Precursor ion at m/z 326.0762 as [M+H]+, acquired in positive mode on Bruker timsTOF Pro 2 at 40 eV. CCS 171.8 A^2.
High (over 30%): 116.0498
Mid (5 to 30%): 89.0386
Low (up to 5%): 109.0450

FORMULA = C17H12FN3OS
FRAGMENTS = 116.0498 C8H6N+, 89.0386 C7H5+
SMILES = N#Cc1ccccc1CSc1nnc(Cc2cccc(F)c2)o1
